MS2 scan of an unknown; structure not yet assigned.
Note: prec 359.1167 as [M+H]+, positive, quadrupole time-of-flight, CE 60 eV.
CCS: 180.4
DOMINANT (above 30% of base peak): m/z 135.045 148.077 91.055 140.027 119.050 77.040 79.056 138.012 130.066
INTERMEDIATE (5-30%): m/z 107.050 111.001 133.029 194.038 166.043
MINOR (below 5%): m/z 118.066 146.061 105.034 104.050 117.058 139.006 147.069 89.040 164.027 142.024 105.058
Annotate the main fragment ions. 148.077 C9H10NO+; 135.045 C8H7O2+; 91.055 C7H7+
How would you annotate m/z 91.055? C7H7+
Diagnostic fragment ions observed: 91.055 = benzyl/tropylium, 77.040 = phenyl
Provide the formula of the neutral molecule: C19H19ClN2O3
Inferred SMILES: CN(Cc1ccccc1C(=O)O)C1CCN(c2ccccc2Cl)C1=O
